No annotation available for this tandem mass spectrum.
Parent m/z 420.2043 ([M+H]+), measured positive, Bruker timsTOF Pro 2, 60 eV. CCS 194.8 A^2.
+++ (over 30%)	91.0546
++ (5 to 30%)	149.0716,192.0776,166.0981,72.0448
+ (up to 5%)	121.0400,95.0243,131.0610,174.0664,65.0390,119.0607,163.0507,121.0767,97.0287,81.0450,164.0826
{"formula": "C23H25N5O3", "smiles": "CN(C)C(=O)c1ccnc(NC(=O)C2CCOC2c2ccnn2Cc2ccccc2)c1"}
